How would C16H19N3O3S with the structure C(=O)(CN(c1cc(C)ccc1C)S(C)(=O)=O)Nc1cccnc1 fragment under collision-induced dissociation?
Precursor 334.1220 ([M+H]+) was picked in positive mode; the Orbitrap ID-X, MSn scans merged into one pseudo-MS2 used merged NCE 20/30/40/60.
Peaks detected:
(65.0385 3%), (77.0385 5%) C6H5+, (79.0541 6%), (91.0541 10%) C7H7+, (93.0698 5%) C7H9+, (95.0491 7%), (96.0443 2%), (103.0541 4%) C8H7+, (105.0698 6%) C8H9+, (118.0775 2%) C9H10+, (120.0807 57%) C8H10N+, (121.0394 91%) C6H5N2O+, (134.0963 27%) C9H12N+, (135.1041 100%) C9H13N+, (255.1368 22%) C15H17N3O+, (334.1223 51%) C16H20N3O3S+
